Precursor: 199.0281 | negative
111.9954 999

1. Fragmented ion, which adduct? [M-H]-
2. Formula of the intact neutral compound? C8H9ClN2O2
3. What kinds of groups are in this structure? carboxylic acid; pyridine; aryl chloride
4. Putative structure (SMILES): CN(CC(=O)O)c1ccc(Cl)cn1
5. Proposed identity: 2-[(5-chloropyridin-2-yl)(methyl)amino]acetic acid
6. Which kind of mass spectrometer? Orbitrap ID-X
7. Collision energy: NCE 30%
